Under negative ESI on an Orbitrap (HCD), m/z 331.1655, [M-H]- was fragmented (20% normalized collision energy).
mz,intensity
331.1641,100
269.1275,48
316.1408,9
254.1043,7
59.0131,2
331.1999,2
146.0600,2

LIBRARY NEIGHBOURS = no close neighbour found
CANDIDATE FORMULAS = C13H25ClN6O2 (+0.1 ppm), C14H28F3O3P (-0.1 ppm), C18H24N2O4 (-2.5 ppm), C8H26Cl2N10 (+2.6 ppm), C18H30ClFS (-3.9 ppm); 18 CHNOPSFCl formulas within 5 ppm
FORMULA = C18H24N2O4
PRECURSOR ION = C18H23N2O4-
NEUTRAL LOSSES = CH3 (a methyl radical) to 316.1408
SMILES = COc1ccc2cc(C(=O)NCC3(OCCO)CCCC3)[nH]c2c1
NAME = N-((1-(2-hydroxyethoxy)cyclopentyl)methyl)-6-methoxy-1H-indole-2-carboxamide
